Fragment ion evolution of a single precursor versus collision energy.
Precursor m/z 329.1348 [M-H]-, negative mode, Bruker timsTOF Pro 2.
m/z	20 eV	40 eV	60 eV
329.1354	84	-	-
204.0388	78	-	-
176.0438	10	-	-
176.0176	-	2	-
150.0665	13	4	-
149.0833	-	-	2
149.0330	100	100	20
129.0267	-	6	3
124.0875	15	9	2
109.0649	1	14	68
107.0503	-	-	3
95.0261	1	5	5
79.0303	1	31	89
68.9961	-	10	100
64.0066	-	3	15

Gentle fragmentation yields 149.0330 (C5H4F3N2-) as the main ion, while stronger fragmentation makes 68.9961 (CF3-) the main ion.
Fragmentation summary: 204.0388 C7H5F3N3O-; 176.0438 C6H5F3N3-; 150.0665 C7H8N3O-; 149.0330 C5H4F3N2-; 124.0875 C6H10N3-; 79.0303 C4H3N2-; 68.9961 CF3-. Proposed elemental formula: C13H17F3N6O. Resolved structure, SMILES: CCc1nn(C)cc1NC(=O)NCc1cc(C(F)(F)F)nn1C.
